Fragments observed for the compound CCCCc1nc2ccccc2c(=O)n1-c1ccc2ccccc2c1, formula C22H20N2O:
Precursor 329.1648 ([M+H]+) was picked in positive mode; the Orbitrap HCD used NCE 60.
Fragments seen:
210.1277; 1.00,
167.0728; 0.44,
154.0648; 0.38,
84.0803; 0.32,
329.1654; 0.19 C22H21N2O+,
168.0805; 0.15,
155.0599; 0.14 C10H7N2+,
120.0439; 0.13,
145.0644; 0.11,
271.0872; 0.10 C18H11N2O+,
201.1020; 0.09 C12H13N2O+,
285.1026; 0.09 C19H13N2O+
